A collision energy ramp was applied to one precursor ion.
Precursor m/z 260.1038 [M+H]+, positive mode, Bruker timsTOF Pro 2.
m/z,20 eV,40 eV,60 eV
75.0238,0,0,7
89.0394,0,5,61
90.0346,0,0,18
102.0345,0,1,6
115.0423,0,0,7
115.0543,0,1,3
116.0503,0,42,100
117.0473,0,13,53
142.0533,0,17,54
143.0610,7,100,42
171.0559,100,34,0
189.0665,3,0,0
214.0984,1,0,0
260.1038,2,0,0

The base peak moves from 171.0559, C10H7N2O+, at the lowest energy to 116.0503, C8H6N+, at the highest.
1. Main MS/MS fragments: 171.0559 C10H7N2O+; 143.0610 C9H7N2+; 142.0533 C9H6N2+; 116.0503 C8H6N+; 90.0346 C6H4N+; 89.0394 C7H5+
2. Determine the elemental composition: C13H13N3O3
3. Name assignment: (2R)-2-{[3-(1H-pyrazol-1-yl)phenyl]formamido}propanoic acid
4. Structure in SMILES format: CC(NC(=O)c1cccc(-n2cccn2)c1)C(=O)O
